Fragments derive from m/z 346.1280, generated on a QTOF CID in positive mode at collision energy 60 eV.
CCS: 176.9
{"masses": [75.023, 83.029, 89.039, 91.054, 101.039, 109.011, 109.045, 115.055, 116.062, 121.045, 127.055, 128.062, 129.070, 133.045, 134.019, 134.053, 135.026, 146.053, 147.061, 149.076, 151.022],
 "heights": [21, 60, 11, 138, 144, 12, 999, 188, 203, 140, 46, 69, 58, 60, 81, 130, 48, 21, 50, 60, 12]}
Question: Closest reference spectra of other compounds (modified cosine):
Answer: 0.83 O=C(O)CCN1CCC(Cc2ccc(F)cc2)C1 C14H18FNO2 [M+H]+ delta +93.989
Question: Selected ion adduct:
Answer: [M+H]+
Question: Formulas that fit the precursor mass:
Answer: C13H26Cl2FN3S (-0.4 ppm), C18H19NO6 (-1.5 ppm), C9H21FN5O6P (-1.8 ppm), C19H20FNO2S (+2.4 ppm), C12H17F2N7OS (+6.9 ppm); 66 CHNOPSFCl formulas within 10 ppm
Question: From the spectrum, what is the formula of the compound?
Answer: C19H20FNO2S
Question: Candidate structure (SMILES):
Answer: O=S1(=O)CCC(NCC2(c3ccccc3F)CC2)c2ccccc21
